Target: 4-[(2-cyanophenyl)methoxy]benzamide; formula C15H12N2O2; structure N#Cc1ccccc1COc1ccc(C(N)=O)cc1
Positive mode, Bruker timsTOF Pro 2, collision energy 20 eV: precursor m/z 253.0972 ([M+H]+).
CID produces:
mz	rel. int. %	Annotation
116.0498	100	C8H6N+
121.0290	6	C7H5O2+
137.0475	2	C7H7NO2+
182.0967	6	C13H12N+
208.0756	11	C14H10NO+
210.0916	18	C14H12NO+
236.0706	97	C15H10NO2+
253.0977	14	C15H13N2O2+
